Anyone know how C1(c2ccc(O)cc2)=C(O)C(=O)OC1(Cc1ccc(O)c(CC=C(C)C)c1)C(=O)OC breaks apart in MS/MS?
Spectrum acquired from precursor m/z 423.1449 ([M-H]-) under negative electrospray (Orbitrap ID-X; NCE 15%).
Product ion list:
**LOW ABUNDANCE [≤ 5 %]** 362.1131 [C22H18O5-], 379.1524 [C23H23O5-]
**LESS ABUNDANT [5–30 %]** 204.0423 [C11H8O4-], 205.0501 [C11H9O4-], 249.0394 [C12H9O6-], 363.1214 [C22H19O5-]
**ABUNDANT [> 30 %]** 364.1291 [C22H20O5-]
